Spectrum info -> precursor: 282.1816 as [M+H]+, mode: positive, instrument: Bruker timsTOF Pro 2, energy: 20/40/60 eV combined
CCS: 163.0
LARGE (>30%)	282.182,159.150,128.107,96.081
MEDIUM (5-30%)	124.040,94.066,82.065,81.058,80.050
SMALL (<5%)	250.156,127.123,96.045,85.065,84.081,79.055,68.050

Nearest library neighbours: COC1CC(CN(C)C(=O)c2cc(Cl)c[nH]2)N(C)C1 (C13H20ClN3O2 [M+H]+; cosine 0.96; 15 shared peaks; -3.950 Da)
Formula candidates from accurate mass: C14H23N3O3 (+1.4 ppm), C12H28NO4P (-4.5 ppm), C13H28ClNO3 (-5.1 ppm), C14H23F4N (-8.3 ppm); 10 CHNOPSFCl formulas within 10 ppm
From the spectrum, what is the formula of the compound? C14H23N3O3
Peak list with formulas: 159.150 C8H19N2O+, 128.107 C7H14NO+, 96.081 C6H10N+
Assign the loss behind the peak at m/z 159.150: C6H5NO2
What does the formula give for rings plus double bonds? 5
Assigned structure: C1C(OC)CC(CN(C)C(=O)Cc2cc(C)on2)N1C
